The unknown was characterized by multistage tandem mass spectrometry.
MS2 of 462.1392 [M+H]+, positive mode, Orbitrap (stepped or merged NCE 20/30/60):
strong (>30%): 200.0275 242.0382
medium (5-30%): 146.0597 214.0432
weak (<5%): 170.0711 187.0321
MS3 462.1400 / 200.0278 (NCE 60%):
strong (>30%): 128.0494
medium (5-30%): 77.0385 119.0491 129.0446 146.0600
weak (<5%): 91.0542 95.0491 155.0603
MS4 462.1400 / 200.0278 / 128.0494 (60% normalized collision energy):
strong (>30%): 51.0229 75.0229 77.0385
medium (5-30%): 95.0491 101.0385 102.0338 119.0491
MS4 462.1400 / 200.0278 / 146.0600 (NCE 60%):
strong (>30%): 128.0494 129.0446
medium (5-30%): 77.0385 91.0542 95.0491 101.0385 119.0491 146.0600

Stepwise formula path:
C24H21FN5O2S+, minus C14H15FN2O2 gives C10H6N3S+, minus CN2S gives C9H6N+
formula: C24H20FN5O2S
smiles: O=C(CSc1nnc2ccc3ccccc3n12)N1CCC(c2noc3ccc(F)cc23)CC1
